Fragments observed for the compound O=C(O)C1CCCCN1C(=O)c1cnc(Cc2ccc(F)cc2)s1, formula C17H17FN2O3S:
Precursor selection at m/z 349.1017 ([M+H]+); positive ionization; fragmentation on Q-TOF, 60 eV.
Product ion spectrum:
S (over 30%) at m/z 84.0812,98.0062,109.0454.
M (5 to 30%) at m/z 82.0654,108.0451,128.0711,136.0760,141.9961,194.0439.
W (up to 5%) at m/z 83.0292,96.9982,180.0723.
